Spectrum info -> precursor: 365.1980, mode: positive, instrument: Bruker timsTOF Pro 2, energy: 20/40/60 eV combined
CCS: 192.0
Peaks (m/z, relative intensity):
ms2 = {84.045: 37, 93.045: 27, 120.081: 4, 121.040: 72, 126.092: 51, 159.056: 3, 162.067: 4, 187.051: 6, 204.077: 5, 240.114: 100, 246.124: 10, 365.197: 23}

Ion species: [M+H]+. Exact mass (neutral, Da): 364.1899. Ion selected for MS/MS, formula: C21H25N4O2+. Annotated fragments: 240.114 C14H14N3O+; 126.092 C7H12NO+; 121.040 C6H5N2O+; 93.045 C5H5N2+; 84.045 C4H6NO+. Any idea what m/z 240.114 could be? C14H14N3O+. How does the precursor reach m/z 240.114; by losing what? C7H11NO. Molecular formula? C21H24N4O2. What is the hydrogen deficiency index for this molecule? 12. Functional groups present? amide; lactam; benzene ring; pyridine. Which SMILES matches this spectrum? C1Cc2ccccc2N1C(=O)c1cccnc1NC1CC(=O)N(C(C)C)C1.
